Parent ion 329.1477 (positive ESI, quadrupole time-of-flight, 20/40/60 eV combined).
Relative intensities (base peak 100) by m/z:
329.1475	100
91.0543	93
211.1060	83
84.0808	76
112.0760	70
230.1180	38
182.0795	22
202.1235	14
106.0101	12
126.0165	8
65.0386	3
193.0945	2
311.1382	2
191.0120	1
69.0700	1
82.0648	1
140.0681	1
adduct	[M+H]+
formula	C16H19F3N2O2
name	1-(2-phenylacetyl)-N-(2,2,2-trifluoroethyl)piperidine-3-carboxamide
smiles	C(=O)(NCC(F)(F)F)C1CCCN(C(=O)Cc2ccccc2)C1
